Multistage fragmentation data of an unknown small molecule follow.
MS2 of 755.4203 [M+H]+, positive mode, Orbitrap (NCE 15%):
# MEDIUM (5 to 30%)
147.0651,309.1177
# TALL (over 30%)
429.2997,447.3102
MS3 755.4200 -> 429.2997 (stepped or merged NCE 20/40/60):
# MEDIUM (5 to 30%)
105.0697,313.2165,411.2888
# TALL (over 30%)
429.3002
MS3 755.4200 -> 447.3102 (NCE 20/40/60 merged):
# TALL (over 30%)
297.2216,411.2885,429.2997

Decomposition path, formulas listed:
C39H63O14+ -(C12H22O10)-> C27H41O4+
C39H63O14+ -(C12H20O9)-> C27H43O5+
Formula	C39H62O14
Class	Lipids and lipid-like molecules > Steroids and steroid derivatives
Name	25(R)-3
Smiles	CC1CCC2(OC1)OC1CC3C4CC(=O)C5CC(OC6OC(CO)C(O)C(O)C6OC6OC(C)C(O)C(O)C6O)CCC5(C)C4CCC3(C)C1(O)C2C
